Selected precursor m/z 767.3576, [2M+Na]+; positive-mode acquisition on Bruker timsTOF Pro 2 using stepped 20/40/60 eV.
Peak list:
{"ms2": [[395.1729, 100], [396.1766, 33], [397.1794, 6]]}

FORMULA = C24H24N2O2
FRAGMENTS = 395.1729 C24H24N2NaO2+
RDBE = 14
GROUPS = amide; benzene ring; pyridine
SMILES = Cc1ccc(C(NC(=O)COc2ccc3c(c2)CCC3)c2ccccn2)cc1
